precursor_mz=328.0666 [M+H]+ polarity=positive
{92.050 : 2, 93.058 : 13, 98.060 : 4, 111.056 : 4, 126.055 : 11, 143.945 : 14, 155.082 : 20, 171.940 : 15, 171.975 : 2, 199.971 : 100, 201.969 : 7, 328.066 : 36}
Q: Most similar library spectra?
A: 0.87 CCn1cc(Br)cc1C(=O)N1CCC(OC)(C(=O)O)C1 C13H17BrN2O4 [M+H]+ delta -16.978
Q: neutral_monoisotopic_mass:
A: 327.0582
Q: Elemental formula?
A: C13H18BrN3O2
Q: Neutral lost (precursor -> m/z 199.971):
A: C6H12N2O
Q: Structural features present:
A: amide, secondary amine, morpholine, pyrrolidine, aryl bromide
Q: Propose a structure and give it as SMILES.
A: CCn1cc(Br)cc1C(=O)N1CCOC2CNCC21
Q: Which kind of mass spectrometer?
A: Bruker timsTOF Pro 2
Q: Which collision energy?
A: stepped 20/40/60 eV
Q: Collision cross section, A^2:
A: 169.3
